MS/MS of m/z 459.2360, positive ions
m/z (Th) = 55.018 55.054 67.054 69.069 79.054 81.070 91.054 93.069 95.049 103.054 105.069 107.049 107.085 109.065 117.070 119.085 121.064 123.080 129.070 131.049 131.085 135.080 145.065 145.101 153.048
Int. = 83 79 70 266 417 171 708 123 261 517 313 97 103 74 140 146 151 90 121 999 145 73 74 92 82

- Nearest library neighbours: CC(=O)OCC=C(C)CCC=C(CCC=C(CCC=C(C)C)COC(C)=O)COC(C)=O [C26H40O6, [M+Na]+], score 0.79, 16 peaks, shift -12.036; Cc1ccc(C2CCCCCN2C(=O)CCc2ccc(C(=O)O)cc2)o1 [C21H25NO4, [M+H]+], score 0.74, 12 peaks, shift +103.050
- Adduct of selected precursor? [M+H]+
- Exact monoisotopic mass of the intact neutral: 458.2305
- Formulas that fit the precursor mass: C19H34ClF3N4O3 (+3.4 ppm), C26H34O7 (-3.8 ppm), C24H37Cl2FN2O (+4.4 ppm); 77 CHNOPSFCl formulas within 5 ppm
- Chemical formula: C26H34O7
- Count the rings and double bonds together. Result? 10
- Compound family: Lipids and lipid-like molecules > Fatty Acyls > Fatty acids and conjugates
- 2D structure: COC1C(OC(=O)C=CC=CC=CC=CC(=O)O)CCC2(CO2)C1C1(C)OC1CC=C(C)C
- Name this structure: fumagillin
- Typical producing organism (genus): Aspergillus
- Which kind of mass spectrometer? Orbitrap ID-X
- CE: NCE 60%
